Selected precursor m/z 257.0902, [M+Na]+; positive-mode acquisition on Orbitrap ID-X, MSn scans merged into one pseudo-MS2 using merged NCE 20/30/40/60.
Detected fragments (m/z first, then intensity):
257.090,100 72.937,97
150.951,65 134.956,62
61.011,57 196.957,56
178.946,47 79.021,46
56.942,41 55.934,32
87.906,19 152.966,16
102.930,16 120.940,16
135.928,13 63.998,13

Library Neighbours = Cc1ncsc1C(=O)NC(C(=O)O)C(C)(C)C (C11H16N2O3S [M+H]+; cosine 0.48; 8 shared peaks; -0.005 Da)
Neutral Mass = 234.1004
Candidate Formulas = C12H14N2O3 (+2.3 ppm), C9H15FN2O4 (-2.6 ppm), C10H16F2N2S (+3.2 ppm); 4 CHNOPSFCl formulas within 5 ppm
Formula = C12H14N2O3
Smiles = C1CN(C(=O)c2ccccn2)CCC1C(=O)O
